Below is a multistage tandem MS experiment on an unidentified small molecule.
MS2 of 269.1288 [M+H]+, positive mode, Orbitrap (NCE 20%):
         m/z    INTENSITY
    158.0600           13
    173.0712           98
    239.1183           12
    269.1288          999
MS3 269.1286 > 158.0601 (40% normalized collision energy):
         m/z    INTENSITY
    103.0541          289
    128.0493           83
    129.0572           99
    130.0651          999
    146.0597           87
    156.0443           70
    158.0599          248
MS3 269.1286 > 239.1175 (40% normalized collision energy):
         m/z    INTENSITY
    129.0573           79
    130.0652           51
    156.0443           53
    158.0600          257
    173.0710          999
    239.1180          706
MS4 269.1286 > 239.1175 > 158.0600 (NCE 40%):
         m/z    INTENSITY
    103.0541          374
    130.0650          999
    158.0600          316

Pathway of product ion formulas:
C16H17N2O2+ -(C6H9NO)-> C10H8NO+
C16H17N2O2+ -(CH2O)-> C15H15N2O+ -(C5H7N)-> C10H8NO+
FORMULA: C16H16N2O2
SMILES: O=C(NC1C=CC(CO)C1)c1cccc2cnccc12
